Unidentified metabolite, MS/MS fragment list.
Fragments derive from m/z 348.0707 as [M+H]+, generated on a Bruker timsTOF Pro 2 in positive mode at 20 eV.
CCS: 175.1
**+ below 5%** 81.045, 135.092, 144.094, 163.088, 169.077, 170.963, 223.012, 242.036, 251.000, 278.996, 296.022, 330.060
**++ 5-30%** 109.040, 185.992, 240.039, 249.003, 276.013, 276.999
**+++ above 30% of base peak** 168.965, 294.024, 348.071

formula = C16H18BrN3O
groups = amide, benzene ring, pyrazole, aryl bromide
smiles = O=C(Cc1ccn[nH]1)N(Cc1cccc(Br)c1)CC1CC1
